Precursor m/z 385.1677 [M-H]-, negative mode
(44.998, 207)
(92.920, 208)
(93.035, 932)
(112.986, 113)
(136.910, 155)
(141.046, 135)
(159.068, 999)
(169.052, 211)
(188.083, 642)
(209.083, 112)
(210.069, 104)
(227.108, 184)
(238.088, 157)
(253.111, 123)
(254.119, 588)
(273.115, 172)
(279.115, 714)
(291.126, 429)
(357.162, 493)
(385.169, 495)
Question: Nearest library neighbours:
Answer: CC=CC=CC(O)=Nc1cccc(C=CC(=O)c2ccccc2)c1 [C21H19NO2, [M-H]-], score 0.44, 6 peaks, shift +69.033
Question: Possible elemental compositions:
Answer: C23H22N4O2 (+1.8 ppm), C22H27ClN2O2 (-2.9 ppm), C13H28F2N6OS2 (+4.1 ppm), C17H24F2N4O4 (-4.1 ppm); 46 CHNOPSFCl formulas within 5 ppm
Question: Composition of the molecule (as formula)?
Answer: C23H22N4O2
Question: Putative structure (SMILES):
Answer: CC1(C)CC(=O)C2=C(C1)Nc1nc(-c3ccccc3)nn1C2c1cccc(O)c1
Question: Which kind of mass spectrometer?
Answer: Orbitrap ID-X
Question: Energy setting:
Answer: 60% (normalized)
